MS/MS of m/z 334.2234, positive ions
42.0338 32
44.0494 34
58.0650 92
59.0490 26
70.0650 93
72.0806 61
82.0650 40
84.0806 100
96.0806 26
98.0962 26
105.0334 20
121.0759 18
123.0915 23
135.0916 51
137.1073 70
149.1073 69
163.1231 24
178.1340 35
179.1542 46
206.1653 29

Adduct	[M+H]+
Neutral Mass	333.2165
Candidate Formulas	C17H35NOS2 (+0.4 ppm), C17H27N5O2 (-1.1 ppm), C12H27F4N5O (+2.9 ppm), C14H28FN5O3 (-4.5 ppm); 6 CHNOPSFCl formulas within 5 ppm
Formula	C17H27N5O2
Fragments	84.0806 C5H10N+; 70.0650 C4H8N+; 58.0650 C3H8N+
Rdbe	7
Smiles	COC(C)c1noc(CN2CCCN(C3CCC(C#N)C3)CC2)n1
Instrument	Orbitrap ID-X
Collision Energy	60% (normalized)
